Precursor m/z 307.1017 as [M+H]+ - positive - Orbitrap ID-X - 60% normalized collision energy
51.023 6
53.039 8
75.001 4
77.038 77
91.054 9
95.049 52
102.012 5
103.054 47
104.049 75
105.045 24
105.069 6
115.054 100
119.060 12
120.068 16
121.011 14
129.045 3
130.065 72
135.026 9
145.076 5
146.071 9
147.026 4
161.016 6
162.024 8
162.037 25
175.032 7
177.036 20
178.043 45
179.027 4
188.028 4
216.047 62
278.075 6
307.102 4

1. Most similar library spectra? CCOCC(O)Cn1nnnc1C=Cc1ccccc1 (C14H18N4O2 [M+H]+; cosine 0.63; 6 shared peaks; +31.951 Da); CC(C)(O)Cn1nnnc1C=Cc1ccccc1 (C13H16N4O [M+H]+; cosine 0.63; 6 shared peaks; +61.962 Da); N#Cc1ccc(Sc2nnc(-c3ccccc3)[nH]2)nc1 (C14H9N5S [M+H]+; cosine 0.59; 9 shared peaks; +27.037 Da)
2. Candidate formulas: C13H17ClF2N2O2 (-0.8 ppm), C17H14N4S (+1.7 ppm), C6H17ClF2N8S (-3.0 ppm), C15H21Cl2FO (-3.0 ppm), C9H18N6O2S2 (+3.8 ppm); 25 CHNOPSFCl formulas within 5 ppm
3. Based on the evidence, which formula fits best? C17H14N4S
4. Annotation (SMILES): C1=C(c2ccccc2)Sc2nnc(-c3ccccc3)n2NC1
